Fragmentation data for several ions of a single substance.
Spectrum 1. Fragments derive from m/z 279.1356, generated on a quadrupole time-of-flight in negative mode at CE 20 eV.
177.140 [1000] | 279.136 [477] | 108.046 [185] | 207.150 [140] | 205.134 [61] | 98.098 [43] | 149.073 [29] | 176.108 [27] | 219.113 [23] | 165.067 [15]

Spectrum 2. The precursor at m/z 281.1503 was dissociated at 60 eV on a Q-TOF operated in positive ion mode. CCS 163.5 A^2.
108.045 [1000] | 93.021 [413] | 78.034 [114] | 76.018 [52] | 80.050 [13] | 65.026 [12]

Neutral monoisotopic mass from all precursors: 280.1429 from 279.1356 as [M-H]-, 280.1430 from 281.1503 as [M+H]+.
1. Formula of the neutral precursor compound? C14H20N2O4
2. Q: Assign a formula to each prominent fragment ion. from the [M-H]- precursor, 207.150 C12H19N2O-; 205.134 C12H17N2O-; 177.140 C11H17N2-; 108.046 C6H6NO-; 98.098 C6H12N-
3. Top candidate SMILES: COc1ccnc(C(=O)N(C)C(CC(C)C)C(=O)O)c1
4. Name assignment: (2S)-2-[1-(4-methoxypyridin-2-yl)-N-methylformamido]-4-methylpentanoic acid
